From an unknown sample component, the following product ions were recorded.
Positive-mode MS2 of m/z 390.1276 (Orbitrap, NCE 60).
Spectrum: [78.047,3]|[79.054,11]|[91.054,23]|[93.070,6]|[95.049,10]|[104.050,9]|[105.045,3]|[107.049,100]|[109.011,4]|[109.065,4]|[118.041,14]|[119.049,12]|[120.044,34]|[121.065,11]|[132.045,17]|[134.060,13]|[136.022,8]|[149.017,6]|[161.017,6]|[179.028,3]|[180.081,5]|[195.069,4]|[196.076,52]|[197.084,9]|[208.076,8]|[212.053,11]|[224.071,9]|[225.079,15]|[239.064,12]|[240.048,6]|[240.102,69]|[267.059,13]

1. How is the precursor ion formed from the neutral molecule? [M+H]+
2. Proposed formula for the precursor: C22H20N3O2S+
3. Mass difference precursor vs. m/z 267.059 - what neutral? C7H9NO
4. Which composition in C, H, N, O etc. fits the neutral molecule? C22H19N3O2S
5. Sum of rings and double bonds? 15
6. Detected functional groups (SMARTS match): methoxy, benzene ring
7. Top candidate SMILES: COc1ccccc1-c1nc(=Nc2ccccc2)sn1-c1ccccc1OC
